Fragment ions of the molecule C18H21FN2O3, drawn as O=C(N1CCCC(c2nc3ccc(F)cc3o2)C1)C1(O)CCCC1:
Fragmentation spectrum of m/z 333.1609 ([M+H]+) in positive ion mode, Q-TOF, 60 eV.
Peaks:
{"peak_mz": [150.0354, 192.0825, 95.0496, 67.0541, 164.0509, 204.0818, 85.0645, 122.0404, 188.0517, 178.0670, 138.0350, 177.0570], "abundance": [100, 88, 46, 24, 24, 13, 12, 9, 8, 8, 7, 6]}
Collision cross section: 173.5
